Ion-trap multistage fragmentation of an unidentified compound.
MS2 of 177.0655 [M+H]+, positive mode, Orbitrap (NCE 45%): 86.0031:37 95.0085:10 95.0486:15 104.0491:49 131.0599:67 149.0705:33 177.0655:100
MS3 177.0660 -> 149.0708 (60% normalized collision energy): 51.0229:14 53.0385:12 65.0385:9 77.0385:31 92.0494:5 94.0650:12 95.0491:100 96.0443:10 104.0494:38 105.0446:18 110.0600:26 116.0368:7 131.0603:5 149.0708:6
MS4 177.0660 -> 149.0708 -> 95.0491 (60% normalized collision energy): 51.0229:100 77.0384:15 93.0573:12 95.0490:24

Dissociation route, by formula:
C9H9N2O2+ -(CO)-> C8H9N2O+ -(C2H2N2)-> C6H7O+
1. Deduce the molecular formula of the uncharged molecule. C9H8N2O2
2. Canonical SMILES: Cc1ccn2cc(C(=O)O)nc2c1
